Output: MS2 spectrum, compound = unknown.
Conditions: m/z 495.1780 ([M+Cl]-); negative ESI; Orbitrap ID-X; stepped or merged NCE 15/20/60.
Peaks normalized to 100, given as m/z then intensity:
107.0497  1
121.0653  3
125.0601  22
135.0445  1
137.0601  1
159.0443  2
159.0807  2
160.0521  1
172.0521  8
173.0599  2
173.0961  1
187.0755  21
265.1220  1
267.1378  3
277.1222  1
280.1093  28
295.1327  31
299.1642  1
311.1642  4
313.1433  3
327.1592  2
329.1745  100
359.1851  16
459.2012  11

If [M+Cl]- is correct, the neutral compound is 495.1780 - 34.9694 = 460.2086 Da.
Within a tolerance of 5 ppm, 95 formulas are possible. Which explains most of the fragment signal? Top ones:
C26H33FO4S +0.5 ppm, 90%
C18H29FN6O7 +0.9 ppm, 94%
C19H33FN6O2S2 -1.0 ppm, 94%
C19H25FN10O3 -2.0 ppm, 96%
C25H32O8 -2.4 ppm, 99%
The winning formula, C25H32O8, shows a -2.4 ppm deviation and RDBE 10.
Going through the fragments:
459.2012 C25H31O8-, loss of hydrogen chloride (ClH)
311.1642 C20H23O3-, loss of C5H9ClO5
187.0755 C12H11O2-, loss of C13H21ClO6
172.0521 C11H8O2-, loss of C14H24ClO6
125.0601 C7H9O2-, loss of C18H23ClO6
Substructure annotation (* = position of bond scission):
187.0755 *C(O)C1C(*)CCC2=CC(=O)C=CC21C
Top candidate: Prednisolone hemisuccinate, C25H32O8, SMILES CC12C=CC(=O)C=C1CCC1C2C(O)CC2(C)C1CCC2(O)C(=O)COC(=O)CCC(=O)O
What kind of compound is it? Steroids and steroid derivatives / Pregnane steroids
